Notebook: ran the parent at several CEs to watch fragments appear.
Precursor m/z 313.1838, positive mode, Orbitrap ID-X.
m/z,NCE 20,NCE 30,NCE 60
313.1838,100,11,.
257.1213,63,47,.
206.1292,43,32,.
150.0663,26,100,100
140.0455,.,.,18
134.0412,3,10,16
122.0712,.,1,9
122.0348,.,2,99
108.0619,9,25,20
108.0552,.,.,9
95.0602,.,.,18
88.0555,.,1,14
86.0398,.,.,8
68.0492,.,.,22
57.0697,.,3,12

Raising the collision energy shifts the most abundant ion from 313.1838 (C15H23F2N4O+) to 150.0663 (C7H8N3O+).
Adduct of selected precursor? [M+H]+
Formula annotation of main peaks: 257.1213 C11H15F2N4O+, 206.1292 C11H16N3O+, 150.0663 C7H8N3O+, 134.0412 C5H6F2NO+, 108.0619 C4H8F2N+, 88.0555 C4H7FN+, 68.0492 C4H6N+, 57.0697 C4H9+
What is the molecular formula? C15H22F2N4O
Assigned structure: c1nn(C(C)CC)c(C2CC2)c1NC(=O)N1CCC(F)(F)C1
